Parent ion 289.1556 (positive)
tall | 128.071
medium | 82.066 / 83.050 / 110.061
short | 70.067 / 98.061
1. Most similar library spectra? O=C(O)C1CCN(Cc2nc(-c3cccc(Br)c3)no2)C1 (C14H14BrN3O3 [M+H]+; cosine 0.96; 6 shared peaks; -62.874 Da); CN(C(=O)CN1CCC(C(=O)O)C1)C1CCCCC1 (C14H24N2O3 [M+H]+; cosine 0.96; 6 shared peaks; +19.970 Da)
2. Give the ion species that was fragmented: [M+H]+
3. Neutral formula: C16H20N2O3
4. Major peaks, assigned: 128.071 C6H10NO2+, 110.061 C6H8NO+, 83.050 C5H7O+, 82.066 C5H8N+, 70.067 C4H8N+
5. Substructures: carboxylic acid, amide, tertiary amine, benzene ring, pyrrolidine
6. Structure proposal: CC1Cc2ccccc2N1C(=O)CN1CCC(C(=O)O)C1
7. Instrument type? Bruker timsTOF Pro 2
8. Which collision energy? 60 eV
9. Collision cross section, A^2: 171.8
